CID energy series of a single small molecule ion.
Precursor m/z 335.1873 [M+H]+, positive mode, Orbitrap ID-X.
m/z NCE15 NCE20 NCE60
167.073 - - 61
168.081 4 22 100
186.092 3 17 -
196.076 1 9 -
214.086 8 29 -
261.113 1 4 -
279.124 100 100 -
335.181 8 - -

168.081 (C12H10N+) becomes the base peak at high energy, while 279.124 (C16H15N4O+) holds that role at low energy.
Annotated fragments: 279.124 C16H15N4O+, 168.081 C12H10N+, 167.073 C12H9N+. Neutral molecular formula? C20H22N4O. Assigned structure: N(C(=O)c1nc2ccccc2cc1C1CC1)c1ccnn1C(C)(C)C.
